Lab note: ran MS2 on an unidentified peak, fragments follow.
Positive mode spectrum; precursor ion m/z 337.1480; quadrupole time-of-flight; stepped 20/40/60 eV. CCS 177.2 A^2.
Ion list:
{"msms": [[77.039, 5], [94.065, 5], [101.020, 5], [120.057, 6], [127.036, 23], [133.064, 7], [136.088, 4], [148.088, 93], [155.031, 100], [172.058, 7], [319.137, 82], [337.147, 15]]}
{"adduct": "[M+H]+", "formula": "C16H18F2N4O2", "smiles": "Cc1ccc(F)c(C(=O)NCC2CC(c3nnc[nH]3)CC2O)c1F"}
